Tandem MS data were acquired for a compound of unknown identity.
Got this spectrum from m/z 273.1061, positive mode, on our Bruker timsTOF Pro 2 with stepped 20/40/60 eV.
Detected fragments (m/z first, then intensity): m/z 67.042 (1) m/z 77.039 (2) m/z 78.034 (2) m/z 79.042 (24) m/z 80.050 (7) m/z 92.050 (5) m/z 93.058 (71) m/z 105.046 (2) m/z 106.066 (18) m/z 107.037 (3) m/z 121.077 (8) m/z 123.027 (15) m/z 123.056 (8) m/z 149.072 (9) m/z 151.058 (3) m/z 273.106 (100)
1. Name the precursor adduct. [M+H]+
2. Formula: C15H16N2OS
3. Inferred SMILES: Cc1ccc(SCCNC(=O)c2ccncc2)cc1
